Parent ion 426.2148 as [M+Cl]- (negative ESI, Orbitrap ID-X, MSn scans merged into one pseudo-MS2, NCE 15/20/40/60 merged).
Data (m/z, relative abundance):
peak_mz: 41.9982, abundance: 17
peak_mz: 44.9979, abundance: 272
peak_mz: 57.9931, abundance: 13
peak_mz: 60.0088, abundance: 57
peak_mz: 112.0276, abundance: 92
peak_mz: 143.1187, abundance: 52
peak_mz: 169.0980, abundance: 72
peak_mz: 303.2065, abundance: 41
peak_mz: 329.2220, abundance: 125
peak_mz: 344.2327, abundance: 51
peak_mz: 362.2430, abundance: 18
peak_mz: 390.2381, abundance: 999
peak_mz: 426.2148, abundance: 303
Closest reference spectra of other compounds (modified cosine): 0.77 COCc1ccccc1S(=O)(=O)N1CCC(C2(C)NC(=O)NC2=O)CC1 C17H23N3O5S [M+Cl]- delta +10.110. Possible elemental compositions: C19H32F3N3O2 (+1.9 ppm), C16H34ClN7O2 (-2.2 ppm), C19H35F2N3OS (-3.8 ppm), C21H33N3O4 (-4.4 ppm); 17 CHNOPSFCl formulas within 5 ppm. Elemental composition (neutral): C21H33N3O4. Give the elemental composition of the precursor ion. C21H33ClN3O4-. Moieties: amide, benzene ring. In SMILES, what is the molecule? CNC(=O)C(NC(=O)C(CCCc1ccccc1)C(C)N(O)C=O)C(C)(C)C.
